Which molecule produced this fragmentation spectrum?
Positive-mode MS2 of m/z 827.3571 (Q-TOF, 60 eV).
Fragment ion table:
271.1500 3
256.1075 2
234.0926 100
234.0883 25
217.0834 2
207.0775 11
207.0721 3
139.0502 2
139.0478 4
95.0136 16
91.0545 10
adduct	[2M+H]+
precursor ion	C50H47N6O6+
fragments	234.0926 C16H12NO+, 207.0775 C10H11N2O3+, 95.0136 C5H3O2+, 91.0545 C7H7+
diagnostic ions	91.0545 = benzyl/tropylium
formula	C25H23N3O3
rdbe	16
groups	amide; benzene ring; indole; piperazine; furan
smiles	O=C(c1ccco1)N1CCN(C(=O)c2cc3ccccc3n2Cc2ccccc2)CC1
